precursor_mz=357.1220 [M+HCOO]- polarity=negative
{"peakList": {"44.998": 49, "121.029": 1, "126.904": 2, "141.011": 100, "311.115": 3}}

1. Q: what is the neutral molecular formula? C15H21ClN2O3
2. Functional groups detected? amide, benzene ring, morpholine, aryl chloride
3. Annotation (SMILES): Cc1cc(Cl)ccc1OCCCC(=O)NN1CCOCC1
4. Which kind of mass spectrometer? Orbitrap ID-X, MSn scans merged into one pseudo-MS2
5. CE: merged NCE 15/20/40/60
